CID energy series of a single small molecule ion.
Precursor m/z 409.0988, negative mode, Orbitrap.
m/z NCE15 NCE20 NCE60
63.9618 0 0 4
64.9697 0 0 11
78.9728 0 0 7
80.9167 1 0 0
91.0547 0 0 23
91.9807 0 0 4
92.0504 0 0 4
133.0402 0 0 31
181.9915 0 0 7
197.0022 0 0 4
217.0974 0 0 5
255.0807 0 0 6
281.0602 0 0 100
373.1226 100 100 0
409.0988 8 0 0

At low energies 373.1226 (C19H21N2O4S-) dominates the spectrum; 281.0602 (C12H13N2O4S-) does so at high energies.
How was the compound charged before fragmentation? [M+Cl]-. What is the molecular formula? C19H22N2O4S. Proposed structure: O=C(Cc1ccccc1)Nc1ccc(S(=O)(=O)NCC2CCCO2)cc1. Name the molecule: 2-phenyl-N-(4-{[(tetrahydro-2-furanylmethyl)amino]sulfonyl}phenyl)acetamide.
